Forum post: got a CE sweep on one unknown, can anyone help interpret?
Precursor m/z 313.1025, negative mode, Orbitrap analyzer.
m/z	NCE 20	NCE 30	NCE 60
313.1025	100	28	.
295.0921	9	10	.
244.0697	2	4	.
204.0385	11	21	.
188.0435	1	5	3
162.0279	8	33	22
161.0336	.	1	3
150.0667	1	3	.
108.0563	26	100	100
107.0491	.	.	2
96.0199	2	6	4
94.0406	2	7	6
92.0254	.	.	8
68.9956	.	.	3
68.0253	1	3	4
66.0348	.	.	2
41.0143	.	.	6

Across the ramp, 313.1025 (C12H12F3N6O-) is the base peak at the low end and 108.0563 (C5H6N3-) at the high end.
ADDUCT	[M-H]-
FRAGMENTS	295.0921 C12H10F3N6-, 204.0385 C7H5F3N3O-, 162.0279 C5H3F3N3-, 108.0563 C5H6N3-
FORMULA	C12H13F3N6O
SMILES	FC(F)(F)c1ccnc(NCC2CCC(c3ncn[nH]3)O2)n1
